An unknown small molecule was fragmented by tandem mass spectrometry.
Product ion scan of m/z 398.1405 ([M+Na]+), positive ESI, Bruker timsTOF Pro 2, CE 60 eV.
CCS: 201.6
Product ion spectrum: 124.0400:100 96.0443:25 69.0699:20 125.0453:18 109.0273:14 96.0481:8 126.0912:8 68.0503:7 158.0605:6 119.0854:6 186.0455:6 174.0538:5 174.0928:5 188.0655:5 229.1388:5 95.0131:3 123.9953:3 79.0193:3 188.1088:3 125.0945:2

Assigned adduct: [M+Na]+. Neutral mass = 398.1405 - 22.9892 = 375.1513 Da.
Even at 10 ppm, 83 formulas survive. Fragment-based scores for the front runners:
C15H20F3N5O3 -1.5 ppm, 100%
C18H19F2N5O2 +1.6 ppm, 100%
C20H25NO4S +2.3 ppm, 98%
Fragments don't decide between C20H25NO4S and C15H20F3N5O3 here. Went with C20H25NO4S (+2.3 ppm, RDBE 9).
Interpreting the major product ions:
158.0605 C10H8NO+, loss of C10H17NaO3S
126.0912 C7H12NO+, loss of C13H13NaO3S
124.0400 C6H6NO2+, loss of C14H19NaO2S
109.0273 C6H5O2+, loss of C14H20NNaO2S
96.0443 C5H6NO+, loss of C15H19NaO3S
95.0131 C5H3O2+, loss of C15H22NNaO2S
69.0699 C5H9+, loss of C15H16NNaO4S
68.0503 C4H6N+, loss of C16H19NaO4S
Which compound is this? 3-[(benzenesulfonyl)methyl]-N-cyclooctylfuran-2-carboxamide, C20H25NO4S, SMILES O=C(NC1CCCCCCC1)c1occc1CS(=O)(=O)c1ccccc1.
